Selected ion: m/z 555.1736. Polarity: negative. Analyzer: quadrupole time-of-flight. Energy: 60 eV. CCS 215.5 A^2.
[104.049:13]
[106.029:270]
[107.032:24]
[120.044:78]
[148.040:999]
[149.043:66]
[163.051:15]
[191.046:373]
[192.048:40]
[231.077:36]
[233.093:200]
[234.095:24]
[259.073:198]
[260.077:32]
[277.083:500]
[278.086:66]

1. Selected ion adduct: [2M-H]-
2. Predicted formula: C13H14N2O5
3. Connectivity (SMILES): O=C(O)CCCNC(=O)c1ccc2c(c1)OCC(=O)N2
